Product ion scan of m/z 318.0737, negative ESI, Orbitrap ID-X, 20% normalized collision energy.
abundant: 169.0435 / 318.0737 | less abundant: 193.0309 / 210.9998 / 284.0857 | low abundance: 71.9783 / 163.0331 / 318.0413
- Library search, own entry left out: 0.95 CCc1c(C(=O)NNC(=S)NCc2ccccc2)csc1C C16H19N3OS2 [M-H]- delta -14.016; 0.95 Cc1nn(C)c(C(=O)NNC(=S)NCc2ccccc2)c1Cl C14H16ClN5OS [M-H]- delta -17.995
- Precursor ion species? [M-H]-
- Neutral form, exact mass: 319.0813
- Neutral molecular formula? C15H17N3OS2
- RDBE: 9
- Predicted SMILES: CCc1cc(C(=O)NNC(=S)NCc2ccccc2)cs1
